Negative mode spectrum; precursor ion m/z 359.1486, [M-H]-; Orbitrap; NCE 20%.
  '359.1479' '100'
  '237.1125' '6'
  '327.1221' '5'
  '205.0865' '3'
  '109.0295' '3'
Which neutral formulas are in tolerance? C10H22F2N6O6 (-2.8 ppm), C18H23F3O4 (+2.9 ppm), C20H24O6 (-3.9 ppm), C16H20F4N4O (-4.0 ppm); 37 CHNOPSFCl formulas within 5 ppm
Molecular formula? C20H24O6
What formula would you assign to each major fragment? 327.1221 C19H19O5-; 237.1125 C13H17O4-
Propose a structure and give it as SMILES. COC(CCC(=O)CCc1ccc(O)c(O)c1)Cc1ccc(O)c(O)c1
